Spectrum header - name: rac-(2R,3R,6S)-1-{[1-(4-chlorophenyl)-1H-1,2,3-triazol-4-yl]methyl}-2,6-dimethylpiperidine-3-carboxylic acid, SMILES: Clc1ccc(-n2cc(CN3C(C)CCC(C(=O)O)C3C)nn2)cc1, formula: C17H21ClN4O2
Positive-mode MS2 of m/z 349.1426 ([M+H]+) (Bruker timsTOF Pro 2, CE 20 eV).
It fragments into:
(140.108 | 0.040) = C8H14NO+
(158.119 | 0.158) = C8H16NO2+
(164.027 | 0.290)
(170.119 | 0.279) = C9H16NO2+
(194.119 | 0.037)
(277.147 | 0.129)
(321.137 | 0.172)
(349.143 | 1.000) = C17H22ClN4O2+
